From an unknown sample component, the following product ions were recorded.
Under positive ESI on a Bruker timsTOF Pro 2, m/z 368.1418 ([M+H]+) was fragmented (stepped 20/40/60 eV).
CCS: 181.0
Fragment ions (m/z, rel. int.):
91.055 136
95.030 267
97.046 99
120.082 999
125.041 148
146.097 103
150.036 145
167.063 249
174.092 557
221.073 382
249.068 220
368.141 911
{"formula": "C20H18FN3O3", "smiles": "Cc1ccc(N2CC(c3nc(COc4cccc(F)c4)no3)CC2=O)cc1"}
